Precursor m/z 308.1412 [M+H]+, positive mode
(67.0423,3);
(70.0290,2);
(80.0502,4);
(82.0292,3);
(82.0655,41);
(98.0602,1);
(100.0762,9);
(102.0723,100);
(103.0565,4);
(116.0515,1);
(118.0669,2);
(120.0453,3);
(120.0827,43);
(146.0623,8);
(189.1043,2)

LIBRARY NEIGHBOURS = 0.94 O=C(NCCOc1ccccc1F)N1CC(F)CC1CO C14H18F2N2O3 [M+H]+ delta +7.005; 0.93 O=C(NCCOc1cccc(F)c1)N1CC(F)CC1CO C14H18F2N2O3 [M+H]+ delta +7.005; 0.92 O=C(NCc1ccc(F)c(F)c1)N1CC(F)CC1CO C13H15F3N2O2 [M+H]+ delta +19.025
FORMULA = C15H18FN3O3
FRAGMENTS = 120.0827 C5H11FNO+; 102.0723 C5H9FN+; 82.0655 C5H8N+
SMILES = N#Cc1ccc(OCCNC(=O)N2CC(F)CC2CO)cc1
INSTRUMENT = Bruker timsTOF Pro 2
COLLISION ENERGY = 40 eV
CCS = 177.0
